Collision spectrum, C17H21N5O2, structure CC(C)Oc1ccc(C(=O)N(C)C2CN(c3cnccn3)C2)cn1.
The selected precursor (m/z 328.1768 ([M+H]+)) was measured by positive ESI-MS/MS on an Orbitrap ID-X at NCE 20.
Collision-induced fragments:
strong (>30%): 134.0710 [C7H8N3+] 286.1302 [C14H16N5O2+] 328.1769 [C17H22N5O2+]
medium (5-30%): 164.0705 [C9H10NO2+]
weak (<5%): 122.0236 [C6H4NO2+] 153.0657 [C7H9N2O2+] 165.1134 [C8H13N4+] 195.1127 [C10H15N2O2+]
